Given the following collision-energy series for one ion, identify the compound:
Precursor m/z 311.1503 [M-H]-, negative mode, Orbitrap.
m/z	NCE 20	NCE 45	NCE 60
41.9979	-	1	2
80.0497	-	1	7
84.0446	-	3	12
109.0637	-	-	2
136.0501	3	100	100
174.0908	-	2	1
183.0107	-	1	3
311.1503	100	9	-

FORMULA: C17H20N4O2
SMILES: Cc1[nH]nc(NC(=O)c2ccc(CN3CCCC3=O)cc2)c1C
